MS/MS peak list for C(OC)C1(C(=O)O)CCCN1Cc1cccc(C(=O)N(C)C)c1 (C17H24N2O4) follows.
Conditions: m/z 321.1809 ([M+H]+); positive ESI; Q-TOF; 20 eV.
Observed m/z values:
Tall, >30%: m/z 321.181 [C17H25N2O4+] 289.155 [C16H21N2O3+] 275.175 [C16H23N2O2+]
Medium, 5-30%: m/z 276.123 [C15H18NO4+] 162.092 [C10H12NO+] 119.050 [C8H7O+]
Short, <5%: m/z 245.166 [C15H21N2O+] 114.091 [C6H12NO+]
